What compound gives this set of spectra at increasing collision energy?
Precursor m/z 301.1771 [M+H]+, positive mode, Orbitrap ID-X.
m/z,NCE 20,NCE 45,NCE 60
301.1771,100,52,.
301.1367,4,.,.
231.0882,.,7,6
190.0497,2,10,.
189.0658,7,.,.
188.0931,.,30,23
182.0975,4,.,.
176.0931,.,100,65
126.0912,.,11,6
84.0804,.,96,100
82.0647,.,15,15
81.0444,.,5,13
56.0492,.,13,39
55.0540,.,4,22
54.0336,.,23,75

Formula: C15H20N6O
Smiles: CC(=O)N1CCC(Nc2ccc3nnc(C4CC4)n3n2)CC1
